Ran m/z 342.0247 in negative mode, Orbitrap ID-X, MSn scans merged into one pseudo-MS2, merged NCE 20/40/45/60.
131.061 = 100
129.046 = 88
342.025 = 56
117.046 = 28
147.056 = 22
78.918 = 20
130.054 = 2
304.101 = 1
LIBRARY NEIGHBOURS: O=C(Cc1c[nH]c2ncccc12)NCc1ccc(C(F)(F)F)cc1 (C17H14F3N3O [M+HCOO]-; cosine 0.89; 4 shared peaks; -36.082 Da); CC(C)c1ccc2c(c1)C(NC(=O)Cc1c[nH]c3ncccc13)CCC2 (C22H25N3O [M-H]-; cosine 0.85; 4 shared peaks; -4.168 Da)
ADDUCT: [M-H]-
FORMULA: C16H14BrN3O
PRECURSOR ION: C16H13BrN3O-
FRAGMENTS: 131.061 C8H7N2-; 129.046 C8H5N2-; 117.046 C7H5N2-; 78.918 Br-
DIAGNOSTIC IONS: 78.918 = bromide
GROUPS: amide, benzene ring, pyridine, aryl bromide
SMILES: O=C(Cc1c[nH]c2ncccc12)NCc1cccc(Br)c1
NAME: N-[(3-BROMOPHENYL)METHYL]-2-{1H-PYRROLO[2,3-B]PYRIDIN-3-YL}ACETAMIDE
